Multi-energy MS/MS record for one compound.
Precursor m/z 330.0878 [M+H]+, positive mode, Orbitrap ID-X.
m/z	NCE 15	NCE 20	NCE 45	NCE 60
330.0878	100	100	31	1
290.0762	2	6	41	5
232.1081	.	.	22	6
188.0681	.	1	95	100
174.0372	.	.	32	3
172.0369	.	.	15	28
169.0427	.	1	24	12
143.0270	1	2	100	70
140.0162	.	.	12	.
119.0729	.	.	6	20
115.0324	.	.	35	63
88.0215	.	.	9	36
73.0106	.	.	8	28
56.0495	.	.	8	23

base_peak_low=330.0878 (C14H15F3N3OS+); base_peak_high=188.0681 (C9H9F3N+)
Top-ranked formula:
C14H14F3N3OS
Structure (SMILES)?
O=C1CSC(N2CCN(c3cccc(C(F)(F)F)c3)CC2)=N1
